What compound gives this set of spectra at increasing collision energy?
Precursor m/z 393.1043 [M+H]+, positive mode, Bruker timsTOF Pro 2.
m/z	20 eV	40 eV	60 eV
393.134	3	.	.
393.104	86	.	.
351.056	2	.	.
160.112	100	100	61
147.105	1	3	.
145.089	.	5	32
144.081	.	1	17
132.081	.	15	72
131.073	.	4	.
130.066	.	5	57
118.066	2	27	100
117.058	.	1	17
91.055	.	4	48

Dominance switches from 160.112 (C11H14N+) to 118.066 (C8H8N+) across the collision energy range.
Which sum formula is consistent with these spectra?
C19H21ClN2O3S
Which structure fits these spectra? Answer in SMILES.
CC1CCc2ccccc2N1CC(=O)Nc1cc(S(C)(=O)=O)ccc1Cl
